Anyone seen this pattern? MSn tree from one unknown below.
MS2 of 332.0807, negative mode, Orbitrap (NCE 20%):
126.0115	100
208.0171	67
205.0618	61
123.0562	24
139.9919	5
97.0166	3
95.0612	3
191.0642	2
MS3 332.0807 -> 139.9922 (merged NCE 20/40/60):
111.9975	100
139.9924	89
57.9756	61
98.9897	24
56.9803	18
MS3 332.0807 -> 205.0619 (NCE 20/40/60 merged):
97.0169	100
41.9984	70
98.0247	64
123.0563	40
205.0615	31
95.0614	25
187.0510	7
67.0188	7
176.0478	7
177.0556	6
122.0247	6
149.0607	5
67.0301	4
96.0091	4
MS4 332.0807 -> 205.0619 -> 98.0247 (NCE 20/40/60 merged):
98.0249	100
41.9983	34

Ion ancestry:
C16H15ClN3O3- -(C6H6ClN)-> C10H9N2O3- -(C6H5NO)-> C4H4NO2-
Adduct: [M-H]-
Formula: C16H16ClN3O3
Smiles: CC(=NNC(=O)CCC(=O)Nc1ccccc1Cl)c1ccco1
Name: N-(2-chlorophenyl)-4-{2-[1-(2-furyl)ethylidene]hydrazino}-4-oxobutanamide
